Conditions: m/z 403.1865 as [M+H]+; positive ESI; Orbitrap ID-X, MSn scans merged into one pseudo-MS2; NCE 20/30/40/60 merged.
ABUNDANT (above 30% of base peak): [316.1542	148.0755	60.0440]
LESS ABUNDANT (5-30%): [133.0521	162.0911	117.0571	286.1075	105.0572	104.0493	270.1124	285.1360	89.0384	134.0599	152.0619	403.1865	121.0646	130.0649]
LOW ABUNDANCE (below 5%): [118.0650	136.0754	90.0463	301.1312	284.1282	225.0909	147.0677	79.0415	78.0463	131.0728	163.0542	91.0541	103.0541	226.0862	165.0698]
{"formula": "C21H26N2O6", "fragments": "316.1542 C18H22NO4+, 270.1124 C16H16NO3+, 148.0755 C9H10NO+, 133.0521 C8H7NO+, 117.0571 C8H7N+, 105.0572 C7H7N+, 104.0493 C7H6N+, 60.0440 C2H6NO+", "rdbe": "10", "smiles": "O(C)c1ccc(C=Cc2cc(OC)c(OC)c(OC)c2)cc1NC(=O)C(N)CO", "name": "Ombrabulin"}
